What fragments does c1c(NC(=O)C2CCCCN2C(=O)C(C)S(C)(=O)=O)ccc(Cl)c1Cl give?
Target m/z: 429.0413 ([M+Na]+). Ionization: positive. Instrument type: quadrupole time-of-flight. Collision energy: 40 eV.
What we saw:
30-100%: 218.085, 84.081
5-30%: 429.045, 293.021, 141.114, 295.023
0-5%: 295.014, 139.099, 135.010, 174.089, 237.984
Ion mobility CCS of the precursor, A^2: 198.4
